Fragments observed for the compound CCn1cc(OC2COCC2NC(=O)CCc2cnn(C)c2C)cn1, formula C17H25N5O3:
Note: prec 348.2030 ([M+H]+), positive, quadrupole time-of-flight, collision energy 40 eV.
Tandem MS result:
# intense
109.076 [C6H9N2+]
# moderate
113.071 [C5H9N2O+]; 123.092 [C7H11N2+]; 151.087 [C8H11N2O+]; 181.098 [C9H13N2O2+]; 198.124 [C9H16N3O2+]
# faint
97.076 [C5H9N2+]; 124.099 [C7H12N2+]; 125.072 [C6H9N2O+]
CCS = 177.8
